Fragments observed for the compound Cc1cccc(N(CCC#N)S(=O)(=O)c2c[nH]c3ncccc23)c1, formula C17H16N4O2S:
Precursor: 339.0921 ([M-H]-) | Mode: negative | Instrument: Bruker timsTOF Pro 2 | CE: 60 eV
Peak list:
116.0376 [100.0] = C7H4N2-;
115.0294 [54.4] = C7H3N2-;
132.0317 [9.3]
CCS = 260.1
